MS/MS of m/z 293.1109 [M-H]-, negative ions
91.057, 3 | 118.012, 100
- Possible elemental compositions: C15H16F2N2O2 (+0.7 ppm), C13H21F2O3P (-5.0 ppm), C9H19ClN6O3 (-8.6 ppm), C11H12F2N8 (+9.8 ppm); 32 CHNOPSFCl formulas within 10 ppm
- Elemental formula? C15H16F2N2O2
- Assign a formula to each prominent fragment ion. 118.012 C4H2F2NO-
- Resolved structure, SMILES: Cc1ccc(C(=O)NC(C)(C)c2cc(C(F)F)on2)cc1
- Which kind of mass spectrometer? Bruker timsTOF Pro 2
- Energy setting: 40 eV
- Collision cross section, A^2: 170.6
